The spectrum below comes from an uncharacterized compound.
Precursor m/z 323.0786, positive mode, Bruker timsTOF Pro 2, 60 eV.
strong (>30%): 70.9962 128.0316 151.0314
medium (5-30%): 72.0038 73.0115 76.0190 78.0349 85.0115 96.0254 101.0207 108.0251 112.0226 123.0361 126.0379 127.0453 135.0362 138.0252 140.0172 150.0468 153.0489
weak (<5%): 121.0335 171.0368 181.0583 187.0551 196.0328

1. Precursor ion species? [M+H]+
2. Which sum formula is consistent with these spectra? C14H12F2N4OS
3. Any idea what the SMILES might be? CCc1nc(C)c(-c2nc(-c3ccc(C(F)F)nc3)no2)s1
